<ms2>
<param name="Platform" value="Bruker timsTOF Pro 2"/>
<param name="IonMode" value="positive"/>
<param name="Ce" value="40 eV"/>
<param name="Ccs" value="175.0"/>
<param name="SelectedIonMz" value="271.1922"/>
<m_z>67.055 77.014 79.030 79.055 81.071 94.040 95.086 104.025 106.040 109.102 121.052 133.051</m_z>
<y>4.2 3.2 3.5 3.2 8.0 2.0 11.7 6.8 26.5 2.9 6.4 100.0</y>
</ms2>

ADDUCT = [M+H]+
FORMULA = C16H22N4
SMILES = N#Cc1cnc(N2CCCC2CCC2CCCC2)cn1
